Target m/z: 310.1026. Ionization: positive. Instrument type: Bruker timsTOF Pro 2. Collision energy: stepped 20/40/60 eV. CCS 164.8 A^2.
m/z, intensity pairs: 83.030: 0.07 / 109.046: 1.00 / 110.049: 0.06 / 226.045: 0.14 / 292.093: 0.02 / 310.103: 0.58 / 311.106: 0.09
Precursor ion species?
[M+H]+
Anyone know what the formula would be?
C14H16FN3O2S
Groups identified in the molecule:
thioether, benzene ring, aryl fluoride
Please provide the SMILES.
O=c1[nH]nc(SCc2ccccc2F)n1CC1CCCO1
